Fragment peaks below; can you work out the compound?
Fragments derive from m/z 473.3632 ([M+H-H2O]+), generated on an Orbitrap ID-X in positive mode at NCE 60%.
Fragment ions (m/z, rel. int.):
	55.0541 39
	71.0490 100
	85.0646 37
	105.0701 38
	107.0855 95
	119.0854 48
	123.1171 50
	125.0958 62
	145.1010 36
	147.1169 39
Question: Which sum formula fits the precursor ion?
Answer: C30H49O4+
Question: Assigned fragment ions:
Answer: 125.0958 C8H13O+, 107.0855 C8H11+, 71.0490 C4H7O+
Question: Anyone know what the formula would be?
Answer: C30H50O5
Question: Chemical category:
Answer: Terpene glycosides
Question: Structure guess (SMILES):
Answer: CC(C)(O)C1CCC(C)(C2C(O)CC3(C)C4CC(O)C5C(C)(C)C(O)CCC56CC46CCC23C)O1
Question: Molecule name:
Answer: Cycloastragenol
Question: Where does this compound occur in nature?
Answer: Astragalus dissectus, Astragalus mongholicus and 19 more
